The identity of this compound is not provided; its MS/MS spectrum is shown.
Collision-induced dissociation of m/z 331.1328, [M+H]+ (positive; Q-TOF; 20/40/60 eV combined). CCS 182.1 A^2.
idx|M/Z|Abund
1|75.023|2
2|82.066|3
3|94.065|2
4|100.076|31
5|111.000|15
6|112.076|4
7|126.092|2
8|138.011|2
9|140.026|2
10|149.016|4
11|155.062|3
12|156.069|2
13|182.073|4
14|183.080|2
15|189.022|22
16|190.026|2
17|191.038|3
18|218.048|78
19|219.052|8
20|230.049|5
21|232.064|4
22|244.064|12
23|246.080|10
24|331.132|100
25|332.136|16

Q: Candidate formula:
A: C17H19ClN4O
Q: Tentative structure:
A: OC1CCN(C2CN(c3ccc(-c4ccccc4Cl)nn3)C2)C1
Q: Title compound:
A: (3R)-1-{1-[6-(2-chlorophenyl)pyridazin-3-yl]azetidin-3-yl}pyrrolidin-3-ol
